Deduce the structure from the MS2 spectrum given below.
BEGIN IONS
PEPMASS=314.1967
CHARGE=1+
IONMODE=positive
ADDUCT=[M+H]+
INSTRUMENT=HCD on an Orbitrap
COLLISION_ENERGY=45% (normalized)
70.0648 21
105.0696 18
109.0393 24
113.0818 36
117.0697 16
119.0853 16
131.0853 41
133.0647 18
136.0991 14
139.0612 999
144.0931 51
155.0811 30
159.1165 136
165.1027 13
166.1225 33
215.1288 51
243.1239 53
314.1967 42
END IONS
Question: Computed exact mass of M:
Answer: 313.1903
Question: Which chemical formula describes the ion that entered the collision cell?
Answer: C17H24N5O+
Question: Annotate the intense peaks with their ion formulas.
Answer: 159.1165 C12H15+; 144.0931 C11H12+; 139.0612 C5H7N4O+; 131.0853 C10H11+; 113.0818 C4H9N4+
Question: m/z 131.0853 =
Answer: C10H11+
Question: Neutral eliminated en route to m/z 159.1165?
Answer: C5H9N5O
Question: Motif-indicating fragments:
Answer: 70.0648 = pyrrolinium (proline/pyrrolidine immonium)
Question: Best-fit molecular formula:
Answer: C17H23N5O
Question: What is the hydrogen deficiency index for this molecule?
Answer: 9
Question: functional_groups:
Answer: urea; benzene ring; pyrrolidine
Question: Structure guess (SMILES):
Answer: Cc1ccc(C2CCN(C(=O)Nc3nc(C)n(C)n3)C2)c(C)c1
